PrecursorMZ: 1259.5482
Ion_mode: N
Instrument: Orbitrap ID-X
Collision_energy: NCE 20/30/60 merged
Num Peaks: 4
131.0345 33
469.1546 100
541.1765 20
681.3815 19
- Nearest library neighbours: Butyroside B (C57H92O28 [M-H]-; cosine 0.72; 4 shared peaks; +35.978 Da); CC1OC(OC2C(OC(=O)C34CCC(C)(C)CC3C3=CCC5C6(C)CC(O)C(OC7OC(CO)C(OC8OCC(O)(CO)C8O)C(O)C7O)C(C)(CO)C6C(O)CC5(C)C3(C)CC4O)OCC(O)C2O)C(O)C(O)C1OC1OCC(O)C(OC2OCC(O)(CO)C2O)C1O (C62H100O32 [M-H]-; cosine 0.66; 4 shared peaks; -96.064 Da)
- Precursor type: [M+Cl]-
- Anyone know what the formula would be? C57H92O28
- Structure, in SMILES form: OCC1(CO)C(OC2OC(CO)C(O)C(O)C2O)C(O)CC2(C)C1CCC1(C)C2CC=C2C3CC(C)(C)CCC3(C(=O)OC3OCC(O)C(O)C3OC3OC(C)C(OC4OCC(O)C(OC5OCC(O)(CO)C5O)C4O)C(O)C3O)C(O)CC21C
- Proposed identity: Platycodin D
